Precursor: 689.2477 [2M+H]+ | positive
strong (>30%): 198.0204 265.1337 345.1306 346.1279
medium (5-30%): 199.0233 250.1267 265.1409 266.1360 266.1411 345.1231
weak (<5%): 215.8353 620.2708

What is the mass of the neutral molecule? 344.1195
Give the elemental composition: C18H20N2O3S
For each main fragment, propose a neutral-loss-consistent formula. 265.1337 C17H17N2O+, 198.0204 C8H8NO3S+
Please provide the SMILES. CC1CCN(C(=O)c2cccc(NS(C)(=O)=O)c2)c2ccccc21
Known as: N-[3-(4-methyl-1,2,3,4-tetrahydroquinoline-1-carbonyl)phenyl]methanesulfonamide
Which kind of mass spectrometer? Bruker timsTOF Pro 2
Energy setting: 60 eV
CCS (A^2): 237.3
